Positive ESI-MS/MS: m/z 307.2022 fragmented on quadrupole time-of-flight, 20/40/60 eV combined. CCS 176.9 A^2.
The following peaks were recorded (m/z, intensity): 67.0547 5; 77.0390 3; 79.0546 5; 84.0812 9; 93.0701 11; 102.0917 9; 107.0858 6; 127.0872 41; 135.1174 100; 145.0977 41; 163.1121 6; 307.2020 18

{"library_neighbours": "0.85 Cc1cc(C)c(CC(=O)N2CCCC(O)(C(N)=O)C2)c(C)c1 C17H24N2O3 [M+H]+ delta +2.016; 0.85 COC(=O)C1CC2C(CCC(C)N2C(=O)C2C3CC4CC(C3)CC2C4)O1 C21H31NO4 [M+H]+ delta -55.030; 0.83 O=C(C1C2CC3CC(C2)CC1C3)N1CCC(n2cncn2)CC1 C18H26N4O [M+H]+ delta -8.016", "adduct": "[M+H]+", "formula": "C17H26N2O3", "smiles": "C(OC(=O)C1C2CC3CC(C2)CC1C3)C1CCCN1C(N)=O"}
